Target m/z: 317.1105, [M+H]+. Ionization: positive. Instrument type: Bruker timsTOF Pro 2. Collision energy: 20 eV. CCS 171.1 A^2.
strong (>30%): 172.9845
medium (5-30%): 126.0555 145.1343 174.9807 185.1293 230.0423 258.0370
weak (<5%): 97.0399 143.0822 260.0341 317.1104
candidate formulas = C12H20N4O2S2 (+1.4 ppm), C22H17Cl (+4.3 ppm), C11H16F4N2O4 (-4.4 ppm), C8H18ClFN6O4 (-9.4 ppm); 59 CHNOPSFCl formulas within 10 ppm
formula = C12H20N4O2S2
precursor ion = C12H21N4O2S2+
fragments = 258.0370 C9H12N3O2S2+, 230.0423 C8H12N3OS2+, 185.1293 C9H17N2O2+, 172.9845 C5H5N2OS2+, 145.1343 C7H17N2O+, 126.0555 C6H8NO2+
smiles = CCN(CC(=O)NC(C)C)C(=O)CSc1nnc(C)s1
